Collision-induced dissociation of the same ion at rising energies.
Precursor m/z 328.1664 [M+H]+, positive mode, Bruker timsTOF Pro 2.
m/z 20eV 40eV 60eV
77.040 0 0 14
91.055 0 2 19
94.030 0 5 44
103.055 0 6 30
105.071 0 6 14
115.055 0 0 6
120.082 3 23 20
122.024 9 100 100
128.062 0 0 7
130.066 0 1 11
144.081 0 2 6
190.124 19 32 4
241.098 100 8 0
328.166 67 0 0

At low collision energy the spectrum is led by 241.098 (C14H13N2O2+); at high energy, 122.024 (C6H4NO2+) takes over.
FRAGMENTS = 241.098 C14H13N2O2+; 190.124 C12H16NO+; 130.066 C9H8N+; 122.024 C6H4NO2+; 120.082 C8H10N+; 105.071 C8H9+; 103.055 C8H7+; 94.030 C5H4NO+
FORMULA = C18H21N3O3
SMILES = O=C(NC(CN1CCOCC1)c1ccccc1)c1ccc(O)nc1
